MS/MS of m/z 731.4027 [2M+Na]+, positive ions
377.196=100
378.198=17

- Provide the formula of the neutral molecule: C20H26N4O2
- What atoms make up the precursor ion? C40H52N8NaO4+
- Instrument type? Bruker timsTOF Pro 2
- CE: 40 eV
- CCS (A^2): 281.0
